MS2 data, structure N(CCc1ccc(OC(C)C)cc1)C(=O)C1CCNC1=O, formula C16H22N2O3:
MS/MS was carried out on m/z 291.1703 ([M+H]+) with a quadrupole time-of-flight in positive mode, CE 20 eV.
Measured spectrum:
121.065  100 <C8H9O+>
163.113  51 <C11H15O+>
231.113  3 <C13H15N2O2+>
249.124  50 <C13H17N2O3+>
291.171  9 <C16H23N2O3+>
CCS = 172.0
